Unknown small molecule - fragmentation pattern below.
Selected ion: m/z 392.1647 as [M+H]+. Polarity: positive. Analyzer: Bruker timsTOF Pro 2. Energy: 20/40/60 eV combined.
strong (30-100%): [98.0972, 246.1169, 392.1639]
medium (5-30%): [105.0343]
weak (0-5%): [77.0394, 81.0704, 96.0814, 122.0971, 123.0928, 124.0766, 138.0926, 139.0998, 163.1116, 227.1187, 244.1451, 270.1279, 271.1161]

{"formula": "C19H25N3O4S", "smiles": "c1(-c2nc(C3CCCCCN3C(=O)CS(=O)(=O)CCC)no2)ccccc1"}
